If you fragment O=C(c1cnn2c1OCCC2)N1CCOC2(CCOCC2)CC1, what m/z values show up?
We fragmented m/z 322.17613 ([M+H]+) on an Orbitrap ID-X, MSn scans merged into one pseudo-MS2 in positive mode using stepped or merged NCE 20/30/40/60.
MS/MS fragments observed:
over 30%: 123.01882,151.05014 | 5 to 30%: 55.02905,322.17628 | up to 5%: 154.12254,212.10309,224.10307
